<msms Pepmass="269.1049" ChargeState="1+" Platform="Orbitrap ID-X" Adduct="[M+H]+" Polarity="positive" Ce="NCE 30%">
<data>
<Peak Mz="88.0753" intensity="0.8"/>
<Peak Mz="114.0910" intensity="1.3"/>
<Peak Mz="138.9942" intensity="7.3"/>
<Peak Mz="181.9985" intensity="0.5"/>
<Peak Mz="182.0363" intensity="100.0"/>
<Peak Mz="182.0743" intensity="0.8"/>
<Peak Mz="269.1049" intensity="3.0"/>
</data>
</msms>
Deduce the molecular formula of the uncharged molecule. C13H17ClN2O2. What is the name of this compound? moclobemide. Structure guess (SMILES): N(CCN1CCOCC1)C(=O)c1ccc(Cl)cc1.
